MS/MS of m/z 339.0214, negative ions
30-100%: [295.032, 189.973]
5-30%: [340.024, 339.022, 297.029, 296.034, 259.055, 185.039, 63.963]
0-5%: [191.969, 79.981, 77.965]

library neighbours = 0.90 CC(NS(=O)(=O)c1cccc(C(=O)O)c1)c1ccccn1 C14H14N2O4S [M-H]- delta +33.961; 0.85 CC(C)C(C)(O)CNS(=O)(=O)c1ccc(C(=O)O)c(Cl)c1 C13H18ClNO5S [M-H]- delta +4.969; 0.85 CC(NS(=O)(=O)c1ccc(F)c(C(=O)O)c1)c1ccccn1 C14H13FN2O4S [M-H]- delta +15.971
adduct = [M-H]-
formula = C14H13ClN2O4S
neutral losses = CO2 (carbon dioxide) to 295.032
smiles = CC(NS(=O)(=O)c1cc(C(=O)O)ccc1Cl)c1ccccn1
instrument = Bruker timsTOF Pro 2
collision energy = 20/40/60 eV combined
ccs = 168.2
